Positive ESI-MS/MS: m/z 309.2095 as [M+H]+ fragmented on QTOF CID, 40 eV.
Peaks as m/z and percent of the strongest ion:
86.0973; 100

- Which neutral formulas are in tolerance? C14H30FN2O2P (-2.2 ppm), C16H25FN4O (+3.2 ppm), C15H33ClN2S (-10.0 ppm); 15 CHNOPSFCl formulas within 10 ppm
- Formula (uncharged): C16H25FN4O
- Label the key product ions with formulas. 86.0973 C5H12N+
- Candidate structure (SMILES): CCN(CC)CC(=O)N1CCN(Cc2ccncc2F)CC1
